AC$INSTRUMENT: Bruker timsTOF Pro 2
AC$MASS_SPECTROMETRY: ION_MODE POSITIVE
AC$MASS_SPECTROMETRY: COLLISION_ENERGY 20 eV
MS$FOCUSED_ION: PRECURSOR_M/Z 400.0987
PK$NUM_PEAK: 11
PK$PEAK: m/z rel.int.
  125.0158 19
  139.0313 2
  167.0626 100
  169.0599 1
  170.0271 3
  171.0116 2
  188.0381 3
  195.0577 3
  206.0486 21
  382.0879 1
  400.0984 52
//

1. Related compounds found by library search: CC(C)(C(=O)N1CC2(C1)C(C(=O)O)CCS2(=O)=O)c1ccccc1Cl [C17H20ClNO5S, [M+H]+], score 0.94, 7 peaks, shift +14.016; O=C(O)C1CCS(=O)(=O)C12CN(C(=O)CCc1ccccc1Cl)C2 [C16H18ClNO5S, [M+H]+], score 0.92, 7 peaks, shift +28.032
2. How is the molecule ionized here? [M+H]+
3. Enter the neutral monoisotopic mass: 399.0907
4. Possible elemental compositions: C18H22ClNO5S (+1.8 ppm), C17H22NO6PS (+2.2 ppm), C15H24F2NO3PS2 (+2.7 ppm); 178 CHNOPSFCl formulas within 10 ppm
5. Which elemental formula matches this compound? C18H22ClNO5S
6. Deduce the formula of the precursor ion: C18H23ClNO5S+
7. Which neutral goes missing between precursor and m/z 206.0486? C11H11ClO
8. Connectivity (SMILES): CC(C)(Cc1cccc(Cl)c1)C(=O)N1CC2(C1)C(C(=O)O)CCS2(=O)=O
